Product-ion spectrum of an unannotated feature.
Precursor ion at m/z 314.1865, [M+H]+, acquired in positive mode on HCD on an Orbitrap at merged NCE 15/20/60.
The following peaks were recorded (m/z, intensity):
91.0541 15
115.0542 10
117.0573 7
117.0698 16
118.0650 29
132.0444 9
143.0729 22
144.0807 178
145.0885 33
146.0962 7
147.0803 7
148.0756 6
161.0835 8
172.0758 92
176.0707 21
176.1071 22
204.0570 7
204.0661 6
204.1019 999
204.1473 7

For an [M+H]+ ion, the uncharged species has mass 314.1865 - 1.0073 = 313.1792 Da.
Formula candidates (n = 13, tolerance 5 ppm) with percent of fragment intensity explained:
C9H25FN7O2P +0.3 ppm, 92%
C18H23N3O2 +0.6 ppm, 99%
C8H21F2N9O2 +1.9 ppm, 94%
Result: C18H23N3O2 explains the most MS/MS signal at +0.6 ppm, RDBE 9.
The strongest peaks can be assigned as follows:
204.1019 C12H14NO2+, loss of C6H10N2
172.0758 C11H10NO+, loss of C7H14N2O
145.0885 C10H11N+, loss of C8H13N2O2
144.0807 C10H10N+, loss of C8H14N2O2
The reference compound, COC1CCN(c2ccc(C(=O)NCCn3cccc3)cc2)C1, has the formula C18H23N3O2.
